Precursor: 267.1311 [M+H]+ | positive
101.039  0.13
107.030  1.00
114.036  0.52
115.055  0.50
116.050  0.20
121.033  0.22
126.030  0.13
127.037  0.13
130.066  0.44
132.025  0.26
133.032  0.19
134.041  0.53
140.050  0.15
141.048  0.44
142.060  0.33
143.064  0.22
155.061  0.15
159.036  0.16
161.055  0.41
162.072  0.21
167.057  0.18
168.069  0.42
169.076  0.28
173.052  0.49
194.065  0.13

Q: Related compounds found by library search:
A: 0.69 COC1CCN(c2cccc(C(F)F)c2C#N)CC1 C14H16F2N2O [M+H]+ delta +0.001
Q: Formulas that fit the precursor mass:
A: C9H22N4OS2 (+1.2 ppm), C14H16F2N2O (+2.8 ppm), C8H19ClN6O2 (-7.4 ppm), C10H23N2O2PS (+7.7 ppm), C7H13F3N8 (+8.6 ppm); 18 CHNOPSFCl formulas within 10 ppm
Q: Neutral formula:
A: C14H16F2N2O
Q: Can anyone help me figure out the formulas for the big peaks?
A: 169.076 C11H9N2+, 155.061 C10H7N2+, 133.032 C8H4FN+, 127.037 C7H5F2+, 121.033 C7H4FN+
Q: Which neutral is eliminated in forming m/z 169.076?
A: C3H8F2O
Q: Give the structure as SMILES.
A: CC1CN(c2cccc(C(F)F)c2C#N)CCCO1
Q: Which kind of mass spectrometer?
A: Bruker timsTOF Pro 2
Q: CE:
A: 60 eV
Q: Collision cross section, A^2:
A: 156.6
